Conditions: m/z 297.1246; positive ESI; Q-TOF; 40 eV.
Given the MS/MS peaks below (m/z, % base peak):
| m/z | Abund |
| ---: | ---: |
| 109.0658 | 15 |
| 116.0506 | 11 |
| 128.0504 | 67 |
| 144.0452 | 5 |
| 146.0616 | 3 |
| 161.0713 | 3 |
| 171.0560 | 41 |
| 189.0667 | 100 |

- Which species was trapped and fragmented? [M+H]+
- Elemental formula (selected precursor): C17H17N2O3+
- Top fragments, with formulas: 189.0667 C10H9N2O2+; 171.0560 C10H7N2O+; 128.0504 C9H6N+
- Which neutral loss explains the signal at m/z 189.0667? C7H8O
- Molecular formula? C17H16N2O3
- Please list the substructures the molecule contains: amide, phenol, benzene ring, pyridine, furan
- Molecular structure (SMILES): Cc1ccc(C(C)NC(=O)c2cc(O)nc3ccccc23)o1
